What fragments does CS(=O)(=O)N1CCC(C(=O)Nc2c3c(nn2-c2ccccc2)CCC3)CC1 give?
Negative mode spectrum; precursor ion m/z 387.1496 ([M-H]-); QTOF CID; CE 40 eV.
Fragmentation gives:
78.975:3 78.987:6 93.997:28 198.104:17 309.173:100 387.150:5
